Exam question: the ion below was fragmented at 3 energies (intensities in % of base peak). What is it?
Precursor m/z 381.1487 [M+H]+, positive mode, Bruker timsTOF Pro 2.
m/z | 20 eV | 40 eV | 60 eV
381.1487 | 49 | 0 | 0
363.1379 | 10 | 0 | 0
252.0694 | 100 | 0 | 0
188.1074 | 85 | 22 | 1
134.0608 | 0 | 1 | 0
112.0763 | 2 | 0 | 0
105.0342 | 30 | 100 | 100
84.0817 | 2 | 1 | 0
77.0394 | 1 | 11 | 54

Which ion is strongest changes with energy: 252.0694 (C12H14NO3S+) at the low end, 105.0342 (C7H5O+) at the high end.
fragments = 252.0694 C12H14NO3S+; 188.1074 C12H14NO+; 105.0342 C7H5O+; 77.0394 C6H5+
formula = C18H24N2O5S
smiles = O=C(O)C1CCCN(S(=O)(=O)C2CCCN(C(=O)c3ccccc3)C2)C1
name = 1-[(1-benzoylpiperidin-3-yl)sulfonyl]piperidine-3-carboxylic acid
